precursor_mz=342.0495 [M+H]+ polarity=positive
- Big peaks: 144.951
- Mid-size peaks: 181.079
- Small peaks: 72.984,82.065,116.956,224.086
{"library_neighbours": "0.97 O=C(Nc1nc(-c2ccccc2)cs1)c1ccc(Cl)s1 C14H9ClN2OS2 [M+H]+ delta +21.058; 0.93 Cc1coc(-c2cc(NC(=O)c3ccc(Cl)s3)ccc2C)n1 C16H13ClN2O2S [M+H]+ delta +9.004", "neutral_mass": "341.0423", "formula": "C14H16ClN3OS2", "precursor_ion": "C14H17ClN3OS2+", "fragments": "181.079 C9H13N2S+, 144.951 C5H2ClOS+", "smiles": "CCc1nnc(C2CCN(C(=O)c3ccc(Cl)s3)CC2)s1", "instrument": "Orbitrap ID-X", "collision_energy": "NCE 60"}
